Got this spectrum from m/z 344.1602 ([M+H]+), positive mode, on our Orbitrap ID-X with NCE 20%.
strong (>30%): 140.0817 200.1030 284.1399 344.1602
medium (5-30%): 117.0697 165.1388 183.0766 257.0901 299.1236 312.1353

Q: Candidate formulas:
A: C18H21N3O4 (-0.8 ppm), C13H22ClN7O2 (+1.7 ppm), C13H30ClN3OS2 (+3.0 ppm), C13H24F3N3O2S (-3.5 ppm); 25 CHNOPSFCl formulas within 5 ppm
Q: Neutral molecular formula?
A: C18H21N3O4
Q: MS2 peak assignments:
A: 284.1399 C16H18N3O2+; 200.1030 C8H14N3O3+; 140.0817 C6H10N3O+
Q: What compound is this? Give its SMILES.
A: COC(=O)C(Cc1c[nH]n(C)c1=O)NC(=O)C1Cc2ccccc2C1
